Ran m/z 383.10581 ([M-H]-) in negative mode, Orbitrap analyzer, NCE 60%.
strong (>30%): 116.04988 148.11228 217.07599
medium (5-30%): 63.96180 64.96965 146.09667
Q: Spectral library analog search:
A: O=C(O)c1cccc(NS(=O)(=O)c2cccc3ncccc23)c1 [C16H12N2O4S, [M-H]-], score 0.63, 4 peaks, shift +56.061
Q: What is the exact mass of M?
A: 384.1144
Q: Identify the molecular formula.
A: C20H20N2O4S
Q: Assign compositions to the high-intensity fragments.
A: 148.11228 C10H14N-; 146.09667 C10H12N-; 116.04988 C8H6N-; 64.96965 HO2S-; 63.96180 O2S-
Q: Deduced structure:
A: CCCCN(c1ccccc1C(=O)O)S(=O)(=O)c1cccc2cccnc12
Q: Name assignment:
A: 2-[butyl(quinolin-8-ylsulfonyl)amino]benzoic acid
